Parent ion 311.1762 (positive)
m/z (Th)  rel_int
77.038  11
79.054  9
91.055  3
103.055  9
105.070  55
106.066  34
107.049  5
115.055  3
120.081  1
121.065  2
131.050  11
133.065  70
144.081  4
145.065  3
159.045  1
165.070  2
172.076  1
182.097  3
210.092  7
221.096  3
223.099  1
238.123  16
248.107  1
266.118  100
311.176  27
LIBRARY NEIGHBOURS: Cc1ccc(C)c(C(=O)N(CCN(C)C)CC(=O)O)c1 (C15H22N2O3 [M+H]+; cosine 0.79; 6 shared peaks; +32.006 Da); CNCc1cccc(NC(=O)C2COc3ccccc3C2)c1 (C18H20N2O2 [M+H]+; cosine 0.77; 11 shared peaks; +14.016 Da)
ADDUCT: [M+H]+
CANDIDATE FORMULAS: C19H22N2O2 (+2.6 ppm), C14H28FO4P (-6.5 ppm), C14H22F4N2O (+6.8 ppm), C13H27ClN2O4 (+9.6 ppm); 25 CHNOPSFCl formulas within 10 ppm
FORMULA: C19H22N2O2
NAME: N-{2-[(ethylamino)methyl]phenyl}-3,4-dihydro-2H-1-benzopyran-4-carboxamide
SMILES: c1cccc2c1C(C(=O)Nc1ccccc1CNCC)CCO2
INSTRUMENT: Bruker timsTOF Pro 2
COLLISION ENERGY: stepped 20/40/60 eV
CCS: 174.4
